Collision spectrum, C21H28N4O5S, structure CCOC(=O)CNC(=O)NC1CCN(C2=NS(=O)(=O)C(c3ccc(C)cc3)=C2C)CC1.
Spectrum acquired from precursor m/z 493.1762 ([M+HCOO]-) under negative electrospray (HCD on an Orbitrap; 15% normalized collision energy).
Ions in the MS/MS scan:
44.998	59
337.167	5
401.129	100
493.176	20
